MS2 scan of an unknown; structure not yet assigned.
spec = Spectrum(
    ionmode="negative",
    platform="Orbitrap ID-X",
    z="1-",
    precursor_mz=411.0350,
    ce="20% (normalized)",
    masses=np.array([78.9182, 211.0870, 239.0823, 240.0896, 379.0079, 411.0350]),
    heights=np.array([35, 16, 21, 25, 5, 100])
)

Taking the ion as [M-H]-, the neutral mass is 411.0350 + 1.0073 = 412.0423 Da.
Elemental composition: C20H17BrN2O3, +0.1 ppm, RDBE 13.
Peak-by-peak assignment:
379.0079 C19H12BrN2O2-, loss of methanol (CH4O)
240.0896 C14H12N2O2-, loss of C6H4BrO
239.0823 C14H11N2O2-, loss of C6H5BrO
211.0870 C13H11N2O-, loss of C7H5BrO2
78.9182 Br-, loss of C20H16N2O3; bromide
Output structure COc1ccc(C(=O)Nc2cccnc2)cc1COc1ccccc1Br, formula C20H17BrN2O3.
